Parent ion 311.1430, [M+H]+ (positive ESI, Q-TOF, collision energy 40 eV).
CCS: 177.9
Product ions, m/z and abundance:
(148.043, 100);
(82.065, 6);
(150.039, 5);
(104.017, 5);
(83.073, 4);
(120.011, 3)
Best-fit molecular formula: C15H22N2O3S
Structure, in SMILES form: Cc1cc(C)c(NC(=O)CN2CCS(=O)(=O)CC2)c(C)c1
